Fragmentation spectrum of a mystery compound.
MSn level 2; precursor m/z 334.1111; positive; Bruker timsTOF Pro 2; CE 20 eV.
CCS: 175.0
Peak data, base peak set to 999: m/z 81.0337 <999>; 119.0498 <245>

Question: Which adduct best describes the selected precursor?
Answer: [M+H]+
Question: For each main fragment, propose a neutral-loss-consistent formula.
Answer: 119.0498 C8H7O+; 81.0337 C5H5O+
Question: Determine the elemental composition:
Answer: C17H19NO4S
Question: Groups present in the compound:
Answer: amide, sulfone, benzene ring, furan
Question: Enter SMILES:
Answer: Cc1ccc(C(=O)N(Cc2ccco2)C2CCS(=O)(=O)C2)cc1
